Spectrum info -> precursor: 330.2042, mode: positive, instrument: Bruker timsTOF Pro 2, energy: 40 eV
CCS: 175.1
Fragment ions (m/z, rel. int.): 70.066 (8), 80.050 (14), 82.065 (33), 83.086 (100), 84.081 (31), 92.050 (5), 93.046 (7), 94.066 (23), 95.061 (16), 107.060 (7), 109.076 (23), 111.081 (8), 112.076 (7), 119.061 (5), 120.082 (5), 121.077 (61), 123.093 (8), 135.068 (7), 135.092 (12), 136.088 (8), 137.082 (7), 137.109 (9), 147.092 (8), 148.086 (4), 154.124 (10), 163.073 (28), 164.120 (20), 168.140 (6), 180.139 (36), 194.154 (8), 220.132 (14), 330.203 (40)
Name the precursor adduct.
[M+H]+
Empirical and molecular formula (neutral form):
C16H23N7O
Which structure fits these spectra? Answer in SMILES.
C1CCCC1CC(=O)N1CCCN(c2ccc3nnnn3n2)CC1
